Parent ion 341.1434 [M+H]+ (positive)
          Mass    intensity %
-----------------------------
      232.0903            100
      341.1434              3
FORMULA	C18H20N4OS
NAME	3-methyl-4-[(1-{[1,3]thiazolo[4,5-c]pyridin-2-yl}piperidin-4-yl)methoxy]pyridine
SMILES	n1ccc2sc(N3CCC(COc4ccncc4C)CC3)nc2c1
INSTRUMENT	Orbitrap ID-X
COLLISION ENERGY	NCE 20
